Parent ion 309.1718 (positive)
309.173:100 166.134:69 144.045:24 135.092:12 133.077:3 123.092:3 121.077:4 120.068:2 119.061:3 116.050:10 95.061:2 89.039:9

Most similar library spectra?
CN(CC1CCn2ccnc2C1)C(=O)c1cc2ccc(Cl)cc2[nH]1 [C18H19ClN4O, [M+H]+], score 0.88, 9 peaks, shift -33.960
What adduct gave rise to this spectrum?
[M+H]+
Molecule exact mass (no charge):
308.1637
Formulas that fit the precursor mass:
C18H20N4O (+2.6 ppm), C18H28S2 (+4.2 ppm), C12H22F2N4O3 (-4.8 ppm); 24 CHNOPSFCl formulas within 10 ppm
MolecularFormula:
C18H20N4O
Annotated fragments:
166.134 C9H16N3+, 144.045 C9H6NO+, 135.092 C8H11N2+, 121.077 C7H9N2+, 116.050 C8H6N+
Proposed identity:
N-({5H,6H,7H,8H-imidazo[1,2-a]pyridin-6-yl}methyl)-N-methyl-1H-indole-2-carboxamide
Canonical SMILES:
CN(CC1CCc2nccn2C1)C(=O)c1cc2ccccc2[nH]1
MS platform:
Bruker timsTOF Pro 2
Energy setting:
20/40/60 eV combined
Collision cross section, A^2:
178.1
